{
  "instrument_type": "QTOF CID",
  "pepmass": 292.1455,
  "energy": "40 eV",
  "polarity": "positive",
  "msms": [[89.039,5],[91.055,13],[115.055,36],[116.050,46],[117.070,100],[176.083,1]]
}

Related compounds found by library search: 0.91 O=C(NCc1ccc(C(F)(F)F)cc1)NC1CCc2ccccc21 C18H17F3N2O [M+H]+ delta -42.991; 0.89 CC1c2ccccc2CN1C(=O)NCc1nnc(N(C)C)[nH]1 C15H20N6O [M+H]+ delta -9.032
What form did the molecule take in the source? [M+H]+
Assigned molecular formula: C18H17N3O
Parent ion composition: C18H18N3O+
Which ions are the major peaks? 117.070 C9H9+, 116.050 C8H6N+, 115.055 C9H7+, 91.055 C7H7+, 89.039 C7H5+
Substructure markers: 91.055 = benzyl/tropylium
SMILES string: N#Cc1ccc(CNC(=O)NC2Cc3ccccc3C2)cc1
Any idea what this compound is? 1-[(4-cyanophenyl)methyl]-3-(2,3-dihydro-1H-inden-2-yl)urea
